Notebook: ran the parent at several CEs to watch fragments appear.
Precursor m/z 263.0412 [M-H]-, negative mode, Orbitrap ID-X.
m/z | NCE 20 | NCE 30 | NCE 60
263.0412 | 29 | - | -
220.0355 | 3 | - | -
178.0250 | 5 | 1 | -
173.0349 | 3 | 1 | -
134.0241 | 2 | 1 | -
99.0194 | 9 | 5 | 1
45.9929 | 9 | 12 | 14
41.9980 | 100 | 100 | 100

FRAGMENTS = 45.9929 NO2-; 41.9980 CNO-
FORMULA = C10H8N4O5
SMILES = O=C1CN(N=CC=Cc2ccc([N+](=O)[O-])o2)C(=O)N1
NAME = Furagin
